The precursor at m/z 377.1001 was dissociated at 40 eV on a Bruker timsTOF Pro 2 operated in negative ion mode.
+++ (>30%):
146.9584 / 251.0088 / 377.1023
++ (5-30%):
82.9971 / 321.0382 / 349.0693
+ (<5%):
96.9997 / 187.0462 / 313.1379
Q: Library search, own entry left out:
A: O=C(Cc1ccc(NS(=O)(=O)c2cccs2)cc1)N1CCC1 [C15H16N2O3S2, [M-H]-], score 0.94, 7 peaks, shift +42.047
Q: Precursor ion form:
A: [M-H]-
Q: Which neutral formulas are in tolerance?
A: C18H22N2O3S2 (+0.5 ppm), C14H21F2N4O2PS (-4.5 ppm), C17H19ClN4O4 (-5.6 ppm), C14H28ClFO4S2 (-7.4 ppm); 149 CHNOPSFCl formulas within 10 ppm
Q: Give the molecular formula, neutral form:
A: C18H22N2O3S2
Q: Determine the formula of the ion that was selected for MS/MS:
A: C18H21N2O3S2-
Q: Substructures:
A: amide; aniline nitrogen; sulfonamide; benzene ring; thiophene
Q: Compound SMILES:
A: C=C(C)CN(CC)C(=O)Cc1ccc(NS(=O)(=O)c2cccs2)cc1
